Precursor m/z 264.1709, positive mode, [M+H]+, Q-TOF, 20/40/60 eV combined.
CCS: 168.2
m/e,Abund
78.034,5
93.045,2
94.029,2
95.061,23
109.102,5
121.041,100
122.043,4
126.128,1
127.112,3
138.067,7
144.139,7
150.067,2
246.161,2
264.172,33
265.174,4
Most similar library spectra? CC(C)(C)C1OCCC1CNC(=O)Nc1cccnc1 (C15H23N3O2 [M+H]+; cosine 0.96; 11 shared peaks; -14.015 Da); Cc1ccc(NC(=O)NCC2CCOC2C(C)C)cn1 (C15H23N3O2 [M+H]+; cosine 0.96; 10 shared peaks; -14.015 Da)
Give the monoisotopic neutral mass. 263.1634
What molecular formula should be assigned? C14H21N3O2
Interpreted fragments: 144.139 C8H18NO+; 121.041 C6H5N2O+; 95.061 C5H7N2+
Structure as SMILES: CC(C)C1OCCC1CNC(=O)Nc1cccnc1
